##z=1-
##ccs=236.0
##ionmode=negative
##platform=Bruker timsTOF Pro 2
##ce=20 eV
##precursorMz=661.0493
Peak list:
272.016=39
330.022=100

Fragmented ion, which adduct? [2M-H]-. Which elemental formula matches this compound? C13H14ClNO5S. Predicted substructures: carboxylic acid, sulfonamide, benzene ring, aryl chloride, alkyne. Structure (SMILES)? C(C#CC)N(C)S(=O)(=O)c1ccc(OCC(=O)O)c(Cl)c1.
